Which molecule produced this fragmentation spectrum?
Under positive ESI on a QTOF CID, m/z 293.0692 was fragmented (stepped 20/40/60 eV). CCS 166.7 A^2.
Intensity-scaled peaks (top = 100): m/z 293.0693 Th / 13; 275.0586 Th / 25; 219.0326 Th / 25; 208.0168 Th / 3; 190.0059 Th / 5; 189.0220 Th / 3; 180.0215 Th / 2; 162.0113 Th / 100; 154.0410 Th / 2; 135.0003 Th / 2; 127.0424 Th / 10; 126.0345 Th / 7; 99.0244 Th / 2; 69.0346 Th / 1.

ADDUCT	[M+H]+
PRECURSOR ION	C14H14ClN2O3+
FRAGMENTS	275.0586 C14H12ClN2O2+, 219.0326 C11H8ClN2O+, 190.0059 C10H5ClNO+, 162.0113 C9H5ClN+, 127.0424 C9H5N+, 126.0345 C9H4N+
NEUTRAL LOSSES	H2O (water) to 275.0586, C3H6O2 (C3H6O2 (methyl acetate or propionic acid)) to 219.0326
FORMULA	C14H13ClN2O3
SMILES	CC(CNC(=O)c1ccc2ccc(Cl)cc2n1)C(=O)O
NAME	3-[(7-chloroquinolin-2-yl)formamido]-2-methylpropanoic acid
